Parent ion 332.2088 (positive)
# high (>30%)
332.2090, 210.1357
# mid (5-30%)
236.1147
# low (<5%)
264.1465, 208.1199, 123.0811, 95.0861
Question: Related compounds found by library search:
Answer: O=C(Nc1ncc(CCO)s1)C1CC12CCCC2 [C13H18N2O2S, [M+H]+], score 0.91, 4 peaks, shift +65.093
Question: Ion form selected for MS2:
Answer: [M+H]+
Question: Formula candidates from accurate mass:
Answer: C17H25N5O2 (+2.1 ppm), C17H33NOS2 (+3.5 ppm), C14H29ClF3N3 (+4.0 ppm), C12H25F4N5O (+6.0 ppm); 16 CHNOPSFCl formulas within 10 ppm
Question: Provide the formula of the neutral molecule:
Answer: C17H25N5O2
Question: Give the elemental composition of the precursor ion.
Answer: C17H26N5O2+
Question: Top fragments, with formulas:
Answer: 236.1147 C10H14N5O2+; 210.1357 C9H16N5O+; 123.0811 C8H11O+
Question: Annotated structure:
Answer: CNC(=O)c1nc(C2CCN(C(=O)C3CC3C3CCC3)CC2)n[nH]1
Question: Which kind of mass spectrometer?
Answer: Bruker timsTOF Pro 2
Question: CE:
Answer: 20 eV
Question: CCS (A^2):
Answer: 176.8
